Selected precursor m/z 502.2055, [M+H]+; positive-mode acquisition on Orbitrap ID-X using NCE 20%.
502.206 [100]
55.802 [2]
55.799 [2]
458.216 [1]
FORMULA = C25H26F3N5O3
CLASS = Benzenoids > Benzene and substituted derivatives > Anilides
SMILES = n1c(Cc2ccc(NC(=O)c3ccc(C(F)(F)F)cc3)cc2)nc(N(C)C)c(CC(=O)O)c1N(C)C
